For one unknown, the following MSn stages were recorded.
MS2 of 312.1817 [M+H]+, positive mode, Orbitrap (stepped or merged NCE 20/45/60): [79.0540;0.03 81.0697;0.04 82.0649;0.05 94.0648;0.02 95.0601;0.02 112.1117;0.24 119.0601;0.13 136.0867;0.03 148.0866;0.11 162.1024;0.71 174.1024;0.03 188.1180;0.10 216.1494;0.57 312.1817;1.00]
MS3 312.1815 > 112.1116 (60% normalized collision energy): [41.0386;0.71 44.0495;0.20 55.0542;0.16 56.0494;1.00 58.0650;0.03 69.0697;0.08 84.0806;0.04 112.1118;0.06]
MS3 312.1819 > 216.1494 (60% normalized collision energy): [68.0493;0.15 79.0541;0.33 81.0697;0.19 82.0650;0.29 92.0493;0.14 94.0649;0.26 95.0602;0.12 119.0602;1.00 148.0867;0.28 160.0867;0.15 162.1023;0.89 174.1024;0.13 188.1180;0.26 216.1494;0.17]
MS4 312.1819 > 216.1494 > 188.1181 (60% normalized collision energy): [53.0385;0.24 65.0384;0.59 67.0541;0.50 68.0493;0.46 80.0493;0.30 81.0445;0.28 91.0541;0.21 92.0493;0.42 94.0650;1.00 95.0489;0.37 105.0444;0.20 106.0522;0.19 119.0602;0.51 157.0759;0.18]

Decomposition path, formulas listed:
C17H22N5O+ -(C4H4N2O)-> C13H18N3+ -(C2H4)-> C11H14N3+
Question: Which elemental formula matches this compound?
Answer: C17H21N5O
Question: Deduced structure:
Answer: c1cnc(OCC2CCCN(c3ccnc(C4CC4)n3)C2)nc1
